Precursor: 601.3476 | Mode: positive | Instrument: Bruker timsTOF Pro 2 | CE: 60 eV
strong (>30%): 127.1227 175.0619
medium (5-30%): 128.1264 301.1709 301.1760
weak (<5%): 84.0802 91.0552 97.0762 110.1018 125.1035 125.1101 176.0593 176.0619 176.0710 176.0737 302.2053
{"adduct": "[2M+H]+", "formula": "C15H20N6O", "precursor_ion": "C30H41N12O2+", "groups": "amide, tertiary amine, piperazine, pyrrolidine, pyrazole", "smiles": "Cn1cc(-c2n[nH]cc2C(=O)N2CCN3CCCC3C2)cn1"}
